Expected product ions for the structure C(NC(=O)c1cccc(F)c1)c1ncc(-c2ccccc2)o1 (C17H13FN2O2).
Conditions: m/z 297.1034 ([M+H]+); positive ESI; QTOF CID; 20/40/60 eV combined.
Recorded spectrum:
+++ (over 30%): 95.0299; 103.0551; 123.0251; 158.0609
++ (5 to 30%): 75.0234; 77.0389; 105.0343; 146.0611; 297.1037
+ (up to 5%): 74.0155
Collision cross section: 171.6
